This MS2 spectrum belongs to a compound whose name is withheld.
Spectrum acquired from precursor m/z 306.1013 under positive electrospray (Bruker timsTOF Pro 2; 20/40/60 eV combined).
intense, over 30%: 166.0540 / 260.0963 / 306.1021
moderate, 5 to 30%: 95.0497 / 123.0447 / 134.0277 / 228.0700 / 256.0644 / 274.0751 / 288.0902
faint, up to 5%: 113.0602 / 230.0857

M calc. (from [M+H]+): 306.1013 - 1.0073 = 305.0940 Da
formula_candidates=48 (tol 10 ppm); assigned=C12H19NO6S; error=+2.3 ppm; rdbe=4
With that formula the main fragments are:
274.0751 C11H16NO5S+, loss of methanol (CH4O)
260.0963 C11H18NO4S+, loss of formic acid (or H2O + CO) (CH2O2)
228.0700 C10H14NO3S+, loss of C2H6O3
166.0540 C5H12NO3S+, loss of C7H8O3
134.0277 C4H8NO2S+, loss of C8H12O4
123.0447 C7H7O2+, loss of C5H13NO4S
95.0497 C6H7O+, loss of C6H13NO5S
Cleavage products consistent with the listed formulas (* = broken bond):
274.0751 *C1CS(=O)(=O)CC1NC(=O)C1(C(=O)O)CC1(C)C
260.0963 *C1(C(=O)NC2CS(=O)(=O)CC2OC)CC1(C)C
228.0700 *C1CS(=O)(=O)CC1NC(=O)C1(*)CC1(C)C
166.0540 *NC1CS(=O)(=O)CC1OC
We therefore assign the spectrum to COC1CS(=O)(=O)CC1NC(=O)C1(C(=O)O)CC1(C)C, a compound of formula C12H19NO6S.
